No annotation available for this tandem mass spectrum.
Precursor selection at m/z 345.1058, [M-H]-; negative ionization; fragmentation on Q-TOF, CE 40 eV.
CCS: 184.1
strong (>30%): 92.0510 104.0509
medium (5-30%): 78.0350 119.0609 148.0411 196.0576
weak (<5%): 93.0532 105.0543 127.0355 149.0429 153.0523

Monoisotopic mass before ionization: 346.1129. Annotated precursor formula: C18H15F2N2O3-. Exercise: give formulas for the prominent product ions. 104.0509 C7H6N-; 92.0510 C6H6N-; 78.0350 C5H4N-. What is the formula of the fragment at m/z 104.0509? C7H6N-. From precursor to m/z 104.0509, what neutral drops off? C11H9F2NO3. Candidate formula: C18H16F2N2O3. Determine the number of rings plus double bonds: 11. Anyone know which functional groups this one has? carboxylic acid; amide; benzene ring; pyridine; aryl fluoride. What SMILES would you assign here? O=C(O)C(Cc1ccncc1)NC(=O)C1CC1c1ccc(F)c(F)c1.
